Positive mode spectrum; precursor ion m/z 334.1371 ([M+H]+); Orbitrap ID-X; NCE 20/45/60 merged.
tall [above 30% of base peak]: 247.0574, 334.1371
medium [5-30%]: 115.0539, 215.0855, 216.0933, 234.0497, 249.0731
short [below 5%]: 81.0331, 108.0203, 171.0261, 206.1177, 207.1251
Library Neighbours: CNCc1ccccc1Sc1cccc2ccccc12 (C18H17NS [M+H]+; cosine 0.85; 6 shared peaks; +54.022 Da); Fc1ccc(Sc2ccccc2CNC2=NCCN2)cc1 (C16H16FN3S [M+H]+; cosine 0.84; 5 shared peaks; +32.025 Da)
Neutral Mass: 333.1300
Formula: C20H19N3S
Precursor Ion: C20H20N3S+
Groups: guanidine; benzene ring
Smiles: c1ccc(Sc2cccc3ccccc23)c(CNC2=NCCN2)c1
